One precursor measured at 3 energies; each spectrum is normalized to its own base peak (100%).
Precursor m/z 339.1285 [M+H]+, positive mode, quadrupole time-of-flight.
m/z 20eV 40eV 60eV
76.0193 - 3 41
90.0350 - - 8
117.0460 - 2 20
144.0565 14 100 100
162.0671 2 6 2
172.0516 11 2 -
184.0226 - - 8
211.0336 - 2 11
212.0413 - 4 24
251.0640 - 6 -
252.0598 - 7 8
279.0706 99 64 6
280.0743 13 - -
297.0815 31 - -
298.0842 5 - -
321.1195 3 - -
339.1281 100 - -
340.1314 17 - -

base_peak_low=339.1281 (C18H19N4OS+); base_peak_high=144.0565 (C8H6N3+)
FRAGMENTS	297.0815 C15H13N4OS+, 279.0706 C15H11N4S+, 212.0413 C12H8N2S+, 211.0336 C12H7N2S+, 172.0516 C9H6N3O+, 144.0565 C8H6N3+, 76.0193 C5H2N+
FORMULA	C18H18N4OS
SMILES	C(C)(C)Sc1ccccc1NC(=O)c1cc(-n2cccn2)ccn1
